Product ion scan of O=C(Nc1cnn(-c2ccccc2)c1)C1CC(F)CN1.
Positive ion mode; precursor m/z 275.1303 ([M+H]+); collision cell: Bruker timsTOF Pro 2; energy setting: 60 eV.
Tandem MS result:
Abundant, over 30% at m/z 68.0502 [C4H6N+] / 88.0563 [C4H7FN+] / 106.0657.
Less abundant, 5 to 30% at m/z 77.0394 / 79.0551 / 89.0392 [C4H6FO+] / 104.0500 / 116.0500.
Low abundance, up to 5% at m/z 132.0679 / 133.0762.
Collision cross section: 168.8
